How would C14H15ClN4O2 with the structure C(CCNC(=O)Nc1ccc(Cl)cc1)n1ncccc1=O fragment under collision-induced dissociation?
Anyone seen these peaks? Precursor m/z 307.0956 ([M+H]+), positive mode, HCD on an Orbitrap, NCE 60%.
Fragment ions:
(81.0443, 5) | (97.0392, 48) | (109.0392, 40)
(127.0498, 12) | (128.0257, 4) | (137.0705, 100)
